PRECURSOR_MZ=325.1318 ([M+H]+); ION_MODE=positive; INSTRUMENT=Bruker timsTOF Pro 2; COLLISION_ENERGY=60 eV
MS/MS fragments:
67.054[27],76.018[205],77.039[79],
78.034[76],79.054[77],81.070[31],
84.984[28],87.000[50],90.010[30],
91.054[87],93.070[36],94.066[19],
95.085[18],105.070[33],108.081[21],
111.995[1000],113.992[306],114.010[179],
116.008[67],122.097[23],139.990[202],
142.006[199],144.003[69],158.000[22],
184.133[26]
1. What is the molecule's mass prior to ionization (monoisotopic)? 324.1241
2. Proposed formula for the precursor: C16H22ClN2O3+
3. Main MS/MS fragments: 139.990 C6H3ClNO+, 111.995 C5H3ClN+, 76.018 C5H2N+
4. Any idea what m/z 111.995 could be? C5H3ClN+
5. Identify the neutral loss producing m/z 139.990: C10H19NO2
6. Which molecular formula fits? C16H21ClN2O3
7. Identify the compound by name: [2-(5-chloropyridine-3-carbonyl)-9-oxa-2-azaspiro[5.5]undecan-3-yl]methanol
8. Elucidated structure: O=C(c1cncc(Cl)c1)N1CC2(CCOCC2)CCC1CO
